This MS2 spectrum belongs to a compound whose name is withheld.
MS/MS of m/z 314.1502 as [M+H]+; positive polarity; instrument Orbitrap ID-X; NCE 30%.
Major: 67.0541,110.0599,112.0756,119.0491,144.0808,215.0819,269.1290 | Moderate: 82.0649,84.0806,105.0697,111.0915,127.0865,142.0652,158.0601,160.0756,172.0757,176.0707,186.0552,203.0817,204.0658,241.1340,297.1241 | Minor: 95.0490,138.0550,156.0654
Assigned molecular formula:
C17H19N3O3
Any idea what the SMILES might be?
Cc1ccc(-c2cc(C(=O)N3CCC(C(N)=O)CC3)no2)cc1
